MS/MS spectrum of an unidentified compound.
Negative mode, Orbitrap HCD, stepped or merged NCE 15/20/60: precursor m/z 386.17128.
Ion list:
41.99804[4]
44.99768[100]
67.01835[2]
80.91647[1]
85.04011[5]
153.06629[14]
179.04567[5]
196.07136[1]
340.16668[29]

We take [M+HCOO]-, so the intact neutral weighs 386.17128 - 44.9982 = 341.1731 Da.
20 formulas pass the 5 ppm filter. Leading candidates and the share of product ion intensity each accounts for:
C9H21F2N9O3 -1.4 ppm, 97%
C17H25F2N3S -1.9 ppm, 99%
C19H23N3O3 -2.5 ppm, 99%
C12H23N9OS -4.5 ppm, 99%
Tied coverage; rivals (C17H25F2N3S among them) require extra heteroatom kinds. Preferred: C19H23N3O3, -2.5 ppm, RDBE 10.
Peak-by-peak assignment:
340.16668 C19H22N3O3-, loss of formic acid from the adduct (CH2O2)
179.04567 C8H7N2O3-, loss of C12H17NO2
153.06629 C7H9N2O2-, loss of C13H15NO3
85.04011 C3H5N2O-, loss of C17H19NO4
41.99804 CNO-, loss of C19H24N2O4; cyanate
Fragment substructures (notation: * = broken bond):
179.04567 *C(=O)NCCNC(=O)c1ccco1
153.06629 *NCCNC(=O)c1ccco1
Annotated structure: 2-benzyl-N-{2-[(furan-2-yl)formamido]ethyl}pyrrolidine-1-carboxamide (C19H23N3O3), O=C(NCCNC(=O)N1CCCC1Cc1ccccc1)c1ccco1
